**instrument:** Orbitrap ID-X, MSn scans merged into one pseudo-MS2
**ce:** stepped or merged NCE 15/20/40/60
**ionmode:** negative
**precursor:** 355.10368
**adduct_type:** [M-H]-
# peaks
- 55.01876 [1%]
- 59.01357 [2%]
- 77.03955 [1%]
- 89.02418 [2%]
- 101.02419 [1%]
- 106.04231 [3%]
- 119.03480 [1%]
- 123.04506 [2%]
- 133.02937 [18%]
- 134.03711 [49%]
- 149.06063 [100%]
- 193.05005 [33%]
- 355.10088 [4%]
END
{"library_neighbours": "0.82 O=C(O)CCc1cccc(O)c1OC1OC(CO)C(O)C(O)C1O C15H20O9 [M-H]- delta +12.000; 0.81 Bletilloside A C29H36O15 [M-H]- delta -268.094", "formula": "C16H20O9", "precursor_ion": "C16H19O9-", "fragments": "193.05005 C10H9O4-; 149.06063 C9H9O2-; 134.03711 C8H6O2-; 133.02937 C8H5O2-; 106.04231 C7H6O-", "diagnostic_ions": "59.01357 = acetate or sugar cross-ring ion", "rdbe": "7", "class": "Organooxygen compounds / Carbohydrates and carbohydrate conjugates", "smiles": "COc1ccc(C=CC(=O)O)c(OC2OC(CO)C(O)C(O)C2O)c1", "main_family": "Asteraceae"}
